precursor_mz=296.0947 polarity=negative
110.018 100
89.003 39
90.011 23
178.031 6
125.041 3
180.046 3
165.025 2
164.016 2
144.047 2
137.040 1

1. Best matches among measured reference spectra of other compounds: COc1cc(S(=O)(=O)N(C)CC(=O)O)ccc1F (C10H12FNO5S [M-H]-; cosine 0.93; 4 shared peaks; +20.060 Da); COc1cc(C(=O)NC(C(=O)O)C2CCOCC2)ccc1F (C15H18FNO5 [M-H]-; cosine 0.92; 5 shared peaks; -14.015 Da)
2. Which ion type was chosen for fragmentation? [M-H]-
3. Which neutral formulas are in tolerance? C15H12FN5O (-2.1 ppm), C14H16FNO5 (+2.4 ppm), C12H18F3NO2S (+3.2 ppm), C11H20FNO5S (-8.9 ppm), C7H16F5N5S (-9.0 ppm); 32 CHNOPSFCl formulas within 10 ppm
4. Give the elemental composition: C14H16FNO5
5. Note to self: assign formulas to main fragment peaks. 110.018 C6H3FO-, 90.011 C6H2O-, 89.003 C6HO-
6. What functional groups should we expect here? carboxylic acid, amide, methoxy, benzene ring, morpholine, aryl fluoride
7. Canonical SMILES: COc1cc(C(=O)N2CCOCC2CC(=O)O)ccc1F
8. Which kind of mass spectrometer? Bruker timsTOF Pro 2
9. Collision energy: 60 eV
10. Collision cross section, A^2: 165.0
